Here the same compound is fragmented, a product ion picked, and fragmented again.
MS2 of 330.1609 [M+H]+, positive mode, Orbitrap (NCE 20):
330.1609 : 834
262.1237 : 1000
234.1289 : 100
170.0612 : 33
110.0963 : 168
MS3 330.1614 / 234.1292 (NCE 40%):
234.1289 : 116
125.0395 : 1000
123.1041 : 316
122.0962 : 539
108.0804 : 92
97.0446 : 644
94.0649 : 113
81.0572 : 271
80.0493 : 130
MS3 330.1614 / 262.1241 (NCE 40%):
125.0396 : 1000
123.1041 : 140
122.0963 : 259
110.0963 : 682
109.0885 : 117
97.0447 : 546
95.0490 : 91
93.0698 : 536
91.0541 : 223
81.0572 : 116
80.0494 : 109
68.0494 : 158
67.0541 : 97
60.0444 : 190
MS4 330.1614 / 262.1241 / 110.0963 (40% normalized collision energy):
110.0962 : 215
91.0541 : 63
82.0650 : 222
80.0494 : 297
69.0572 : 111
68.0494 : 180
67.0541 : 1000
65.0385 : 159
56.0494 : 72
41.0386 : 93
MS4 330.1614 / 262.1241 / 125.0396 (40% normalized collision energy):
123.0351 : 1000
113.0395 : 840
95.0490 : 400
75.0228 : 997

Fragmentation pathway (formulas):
C18H21FN3O2+, minus C4H4N2O gives C14H17FNO+
C18H21FN3O2+, minus C3H4N2 gives C15H17FNO2+, minus C8H5FO2 gives C7H12N+
C18H21FN3O2+, minus C3H4N2 gives C15H17FNO2+, minus C8H11NO gives C7H6FO+
- Elemental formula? C18H20FN3O2
- Annotation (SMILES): O=C(COc1ccccc1F)N1C2CCC1CC(n1cccn1)C2
